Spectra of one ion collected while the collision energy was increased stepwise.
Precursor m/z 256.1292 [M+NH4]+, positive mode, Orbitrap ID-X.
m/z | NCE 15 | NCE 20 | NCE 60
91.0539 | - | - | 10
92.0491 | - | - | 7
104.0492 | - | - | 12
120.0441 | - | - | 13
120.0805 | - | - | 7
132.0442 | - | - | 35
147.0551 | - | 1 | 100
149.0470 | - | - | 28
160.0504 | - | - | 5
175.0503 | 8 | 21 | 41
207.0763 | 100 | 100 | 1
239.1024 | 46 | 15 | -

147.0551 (C8H7N2O+) becomes the base peak at high energy, while 207.0763 (C10H11N2O3+) holds that role at low energy.
fragments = 239.1024 C11H15N2O4+, 207.0763 C10H11N2O3+, 175.0503 C9H7N2O2+, 149.0470 C8H7NO2+, 147.0551 C8H7N2O+, 132.0442 C8H6NO+, 120.0441 C7H6NO+, 104.0492 C7H6N+
formula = C11H14N2O4
class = Benzenoids / Benzene and substituted derivatives
smiles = COC(=O)Nc1ccc(C)c(NC(=O)OC)c1
name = Obtucarbamate A
